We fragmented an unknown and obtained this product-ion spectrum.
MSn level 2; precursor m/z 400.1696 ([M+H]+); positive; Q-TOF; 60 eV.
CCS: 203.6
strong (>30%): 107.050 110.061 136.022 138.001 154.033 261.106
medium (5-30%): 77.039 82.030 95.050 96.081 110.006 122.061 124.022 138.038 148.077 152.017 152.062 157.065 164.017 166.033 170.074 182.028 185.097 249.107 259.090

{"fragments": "261.106 C14H17N2OS+, 166.033 C8H8NOS+, 154.033 C7H8NOS+, 138.001 C6H4NOS+, 136.022 C7H6NS+, 124.022 C6H6NS+, 110.061 C6H8NO+, 107.050 C7H7O+", "formula": "C21H25N3O3S", "rdbe": "11", "smiles": "NC1CC2(CCN(C(=O)c3cnc(C4CCCO4)s3)CC2)Oc2ccccc21"}
